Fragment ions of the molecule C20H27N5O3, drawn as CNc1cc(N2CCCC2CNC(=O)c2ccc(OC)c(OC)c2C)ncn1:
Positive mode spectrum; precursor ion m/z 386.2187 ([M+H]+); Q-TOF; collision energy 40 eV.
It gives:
TALL (30-100%)	179.0709 [C10H11O3+]
MEDIUM (5-30%)	136.0521,191.1296 [C10H15N4+]
SHORT (0-5%)	91.0541 [C7H7+]
